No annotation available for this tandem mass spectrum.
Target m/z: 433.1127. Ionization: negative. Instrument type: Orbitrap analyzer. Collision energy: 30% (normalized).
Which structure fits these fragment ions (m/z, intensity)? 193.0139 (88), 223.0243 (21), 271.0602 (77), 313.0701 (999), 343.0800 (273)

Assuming [M-H]-, what neutral mass results? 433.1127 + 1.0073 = 434.1200 Da.
Candidate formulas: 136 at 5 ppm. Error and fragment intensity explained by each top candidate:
C18H14N10O4 +0.1 ppm, 100%
C22H23FO6S +0.1 ppm, 100%
C20H17F3N4O4 -0.5 ppm, 100%
C21H22O10 -3.0 ppm, 100%
Tie-break: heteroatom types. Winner C21H22O10 (-3.0 ppm, RDBE 11); runner-up C18H14N10O4 needs more element kinds.
Main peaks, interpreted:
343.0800 C18H15O7-, loss of C3H6O3
313.0701 C17H13O6-, loss of C4H8O4
271.0602 C15H11O5-, loss of an anhydrohexose (C6H10O5)
193.0139 C9H5O5-, loss of C12H16O5
Bond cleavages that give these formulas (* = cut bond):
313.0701 *C(O)C(*)c1c(O)cc2c(c1O)C(=O)CC(c1ccc(O)cc1)O2
271.0602 *c1c(O)cc2c(c1O)C(=O)CC(c1ccc(O)cc1)O2
Compound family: Flavonoid glycosides
Output: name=Naringenin-6-C-glucoside; formula=C21H22O10; smiles=O=C1CC(c2ccc(O)cc2)Oc2cc(O)c(C3OC(CO)C(O)C(O)C3O)c(O)c21
Exact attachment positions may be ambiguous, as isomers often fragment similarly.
